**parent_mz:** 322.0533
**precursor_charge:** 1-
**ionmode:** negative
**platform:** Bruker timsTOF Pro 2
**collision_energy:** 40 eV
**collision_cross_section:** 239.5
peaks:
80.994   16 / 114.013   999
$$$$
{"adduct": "[M+Cl]-", "formula": "C13H13N5OS", "smiles": "Cn1cnnc1SCCC(=O)Nc1ccc(C#N)cc1"}
